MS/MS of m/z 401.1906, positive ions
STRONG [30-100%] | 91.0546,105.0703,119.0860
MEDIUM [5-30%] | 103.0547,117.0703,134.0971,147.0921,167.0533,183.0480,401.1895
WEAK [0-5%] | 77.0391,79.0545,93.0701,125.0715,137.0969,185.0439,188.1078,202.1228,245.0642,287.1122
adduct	[M+H]+
neutral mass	400.1821
formula	C22H28N2O3S
fragments	119.0860 C9H11+; 105.0703 C8H9+; 91.0546 C7H7+
name	N-{[5-oxo-1-(2-phenylethyl)pyrrolidin-3-yl]methyl}-4-(propan-2-yl)benzene-1-sulfonamide
smiles	CC(C)c1ccc(S(=O)(=O)NCC2CC(=O)N(CCc3ccccc3)C2)cc1
instrument	Bruker timsTOF Pro 2
collision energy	40 eV
ccs	197.5
